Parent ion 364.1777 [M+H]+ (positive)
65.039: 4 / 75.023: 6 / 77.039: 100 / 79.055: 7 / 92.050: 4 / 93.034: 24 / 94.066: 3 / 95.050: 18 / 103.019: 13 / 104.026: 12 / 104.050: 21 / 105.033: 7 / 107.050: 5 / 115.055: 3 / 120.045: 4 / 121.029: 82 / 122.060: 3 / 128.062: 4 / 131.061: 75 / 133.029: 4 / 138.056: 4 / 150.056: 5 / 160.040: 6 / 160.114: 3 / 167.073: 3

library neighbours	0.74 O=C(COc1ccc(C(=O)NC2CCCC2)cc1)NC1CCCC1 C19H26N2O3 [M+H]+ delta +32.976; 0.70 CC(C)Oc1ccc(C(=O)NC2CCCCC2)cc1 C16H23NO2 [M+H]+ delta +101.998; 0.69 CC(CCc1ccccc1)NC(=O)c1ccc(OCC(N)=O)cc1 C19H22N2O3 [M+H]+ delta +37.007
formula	C20H21N5O2
fragments	121.029 C7H5O2+; 105.033 C7H5O+; 104.050 C7H6N+; 103.019 C7H3O+; 95.050 C6H7O+; 93.034 C6H5O+; 79.055 C6H7+; 77.039 C6H5+
smiles	O=C(NC1CCCC1)c1ccc(OCc2nnnn2-c2ccccc2)cc1
name	N-cyclopentyl-4-[(1-phenyl-1H-1,2,3,4-tetrazol-5-yl)methoxy]benzamide
instrument	Bruker timsTOF Pro 2
collision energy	60 eV
ccs	200.6
